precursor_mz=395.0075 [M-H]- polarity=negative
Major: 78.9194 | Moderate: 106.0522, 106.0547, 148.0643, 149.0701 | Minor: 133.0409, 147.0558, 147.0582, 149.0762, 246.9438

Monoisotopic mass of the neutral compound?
396.0143
MolecularFormula:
C16H17BrN2O3S
List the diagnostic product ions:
78.9194 = bromide
Propose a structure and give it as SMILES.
CC(=O)Nc1ccc(NS(=O)(=O)c2cc(Br)c(C)cc2C)cc1
Instrument:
Bruker timsTOF Pro 2
CE:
60 eV
CCS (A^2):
183.8
